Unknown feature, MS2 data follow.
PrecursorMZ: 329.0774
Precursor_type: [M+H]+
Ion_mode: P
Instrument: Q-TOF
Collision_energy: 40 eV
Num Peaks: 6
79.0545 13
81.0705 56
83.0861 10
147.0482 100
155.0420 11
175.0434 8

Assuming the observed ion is [M+H]+, M is 329.0774 - 1.0073 = 328.0701 Da.
Neutral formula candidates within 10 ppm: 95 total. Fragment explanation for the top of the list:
C14H12ClF3N4 -0.4 ppm, 100%
C13H13FN2O7 -1.7 ppm, 100%
C14H14F2N2O3S +2.5 ppm, 100%
C10H13FN8S2 +3.8 ppm, 100%
Spectrum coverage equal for C14H14F2N2O3S and C14H12ClF3N4. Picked C14H14F2N2O3S, +2.5 ppm, RDBE 8.
Here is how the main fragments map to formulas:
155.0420 C7H5F2N2+, loss of C7H10O3S
147.0482 C6H11O2S+, loss of C8H4F2N2O
83.0861 C6H11+, loss of C8H4F2N2O3S
81.0705 C6H9+, loss of C8H6F2N2O3S
Fragment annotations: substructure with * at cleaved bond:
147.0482 *CC1CCCS(=O)(=O)C1
Compound: n1c(-c2ccc(F)cc2F)noc1CC1CCCS(=O)(=O)C1; Formula: C14H14F2N2O3S
Because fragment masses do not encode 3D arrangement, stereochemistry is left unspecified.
